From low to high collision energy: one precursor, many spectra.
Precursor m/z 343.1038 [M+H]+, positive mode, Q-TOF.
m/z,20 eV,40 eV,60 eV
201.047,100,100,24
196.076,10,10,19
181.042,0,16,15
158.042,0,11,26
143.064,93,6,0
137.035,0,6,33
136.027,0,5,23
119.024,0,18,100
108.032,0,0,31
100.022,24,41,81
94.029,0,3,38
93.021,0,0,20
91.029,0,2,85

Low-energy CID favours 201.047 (C8H7F2N2O2+), whereas high-energy CID favours 119.024 (C6H3N2O+).
1. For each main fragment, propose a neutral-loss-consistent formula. 201.047 C8H7F2N2O2+; 181.042 C8H6FN2O2+; 158.042 C7H6F2NO+; 143.064 C6H11N2S+; 137.035 C6H5N2O2+; 136.027 C6H4N2O2+; 119.024 C6H3N2O+; 108.032 C5H4N2O+
2. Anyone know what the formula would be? C14H16F2N4O2S
3. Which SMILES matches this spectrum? CN(CCc1nccs1)C(=O)Nc1cccc(OCC(F)F)n1
4. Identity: 1-[6-(2,2-difluoroethoxy)pyridin-2-yl]-3-methyl-3-[2-(1,3-thiazol-2-yl)ethyl]urea
